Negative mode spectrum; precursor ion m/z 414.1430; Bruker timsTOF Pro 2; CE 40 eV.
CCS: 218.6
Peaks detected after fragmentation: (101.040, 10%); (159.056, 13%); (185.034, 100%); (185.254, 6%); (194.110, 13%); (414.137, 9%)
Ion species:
[M-H]-
MolecularFormula:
C22H20F3N3O2
Inferred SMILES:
O=C(Cc1n[nH]c(=O)c2ccccc12)N1CCCC(c2cccc(C(F)(F)F)c2)C1
